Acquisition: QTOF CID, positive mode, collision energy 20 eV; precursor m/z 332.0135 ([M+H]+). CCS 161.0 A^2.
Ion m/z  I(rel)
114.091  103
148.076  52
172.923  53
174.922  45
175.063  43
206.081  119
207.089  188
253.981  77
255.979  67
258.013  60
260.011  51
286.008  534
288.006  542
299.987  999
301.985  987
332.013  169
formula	C12H14BrNO5
rdbe	6
groups	carboxylic acid; amide; methoxy; pyrrolidine; furan; aryl bromide
smiles	COCC1(C(=O)O)CCCN1C(=O)c1coc(Br)c1
